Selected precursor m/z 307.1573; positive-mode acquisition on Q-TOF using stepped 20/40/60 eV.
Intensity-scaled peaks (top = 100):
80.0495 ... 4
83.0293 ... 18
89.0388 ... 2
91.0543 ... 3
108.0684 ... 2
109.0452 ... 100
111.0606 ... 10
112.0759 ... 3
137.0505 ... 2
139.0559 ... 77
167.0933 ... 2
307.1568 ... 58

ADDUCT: [M+H]+
DIAGNOSTIC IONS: 109.0452 = fluorobenzyl, 91.0543 = benzyl/tropylium
FORMULA: C15H19FN4O2
GROUPS: methoxy, tertiary amine, benzene ring, pyrrolidine, aryl fluoride
SMILES: COc1ccc(F)cc1CN1CC(OC)C(c2c[nH]nn2)C1
